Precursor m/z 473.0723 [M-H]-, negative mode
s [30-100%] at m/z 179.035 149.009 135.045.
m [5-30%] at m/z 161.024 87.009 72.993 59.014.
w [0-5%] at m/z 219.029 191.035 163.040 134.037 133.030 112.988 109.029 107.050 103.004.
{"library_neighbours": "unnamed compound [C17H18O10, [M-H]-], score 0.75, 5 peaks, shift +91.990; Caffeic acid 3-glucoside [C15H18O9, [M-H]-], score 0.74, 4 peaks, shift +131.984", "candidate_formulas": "C18H22F4O6S2 (+0.4 ppm), C22H18O12 (-0.5 ppm), C11H20ClF5N8OS2 (-3.0 ppm), C10H22Cl2F2N8O5S (+3.5 ppm); 237 CHNOPSFCl formulas within 5 ppm", "formula": "C22H18O12", "fragments": "179.035 C9H7O4-, 149.009 C4H5O6-, 135.045 C8H7O2-", "np_class": "Shikimates and Phenylpropanoids / Phenylpropanoids (C6-C3) / Cinnamic acids and derivatives", "smiles": "O=C(C=Cc1ccc(O)c(O)c1)OC(C(=O)O)C(OC(=O)C=Cc1ccc(O)c(O)c1)C(=O)O", "name": "Chicoric acid", "main_family": "Asteraceae", "instrument": "Orbitrap ID-X", "collision_energy": "NCE 60"}
